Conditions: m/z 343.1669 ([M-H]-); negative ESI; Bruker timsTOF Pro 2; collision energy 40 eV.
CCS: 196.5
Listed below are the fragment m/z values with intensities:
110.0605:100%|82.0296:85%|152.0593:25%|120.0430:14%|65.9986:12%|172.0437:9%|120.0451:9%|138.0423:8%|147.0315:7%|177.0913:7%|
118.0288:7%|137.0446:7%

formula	C19H24N2O4
smiles	CCc1noc(C)c1C(=O)NCc1ccc(OCC2CCCO2)cc1
